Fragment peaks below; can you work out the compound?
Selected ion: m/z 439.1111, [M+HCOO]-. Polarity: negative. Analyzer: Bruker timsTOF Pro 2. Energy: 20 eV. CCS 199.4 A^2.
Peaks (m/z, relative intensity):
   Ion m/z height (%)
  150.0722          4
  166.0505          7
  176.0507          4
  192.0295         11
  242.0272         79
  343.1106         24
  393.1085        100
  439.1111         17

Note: [M+HCOO]- assumed; M = 439.1111 - 44.9982 = 394.1129 Da.
Accurate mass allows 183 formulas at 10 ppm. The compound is C19H17F3N2O4 (-2.9 ppm, 11 rings plus double bonds).
Annotated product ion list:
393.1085 C19H16F3N2O4-, loss of formic acid from the adduct (CH2O2)
242.0272 C10H6F2NO4-, loss of C10H12FNO2
192.0295 C9H6NO4-, loss of C11H12F3NO2
166.0505 C8H8NO3-, loss of C12H10F3NO3
150.0722 C9H9FN-, loss of C11H9F2NO6
The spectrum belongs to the C19H17F3N2O4 compound O=C(NCc1cc2c(cc1OC(F)F)OCO2)NC1CC1c1cccc(F)c1.
